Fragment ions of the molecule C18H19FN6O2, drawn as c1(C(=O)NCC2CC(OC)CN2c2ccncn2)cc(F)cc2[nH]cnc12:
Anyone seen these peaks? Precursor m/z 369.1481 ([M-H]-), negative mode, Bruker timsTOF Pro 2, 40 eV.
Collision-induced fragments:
S [30-100%]: m/z 135.037 [C7H4FN2-] / 178.042 [C8H5FN3O-] / 369.149 [C18H18FN6O2-] / 337.123 [C17H14FN6O-] / 242.075 [C13H9FN3O-] / 204.058 [C10H7FN3O-] / 94.042 [C4H4N3-] / 191.051
CCS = 188.3
